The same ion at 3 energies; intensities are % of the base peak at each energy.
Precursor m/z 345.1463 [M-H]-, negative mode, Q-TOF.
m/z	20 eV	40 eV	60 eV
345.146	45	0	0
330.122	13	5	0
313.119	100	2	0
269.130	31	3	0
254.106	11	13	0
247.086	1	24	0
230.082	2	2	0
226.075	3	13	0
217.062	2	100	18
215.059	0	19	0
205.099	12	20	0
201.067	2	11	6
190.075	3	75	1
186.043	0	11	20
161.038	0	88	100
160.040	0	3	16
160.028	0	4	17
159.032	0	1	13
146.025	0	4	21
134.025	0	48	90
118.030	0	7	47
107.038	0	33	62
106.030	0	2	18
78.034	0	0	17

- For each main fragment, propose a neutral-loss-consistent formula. 330.122 C17H18N2O5-; 313.119 C17H17N2O4-; 269.130 C16H17N2O2-; 217.062 C11H9N2O3-; 205.099 C11H13N2O2-; 201.067 C11H9N2O2-; 190.075 C10H10N2O2-; 160.040 C9H6NO2-
- What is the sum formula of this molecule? C18H22N2O5
- Putative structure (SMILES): COC(=O)C1CC(C(=O)Nc2ccc(OC)cc2C(=O)NC2CC2)C1
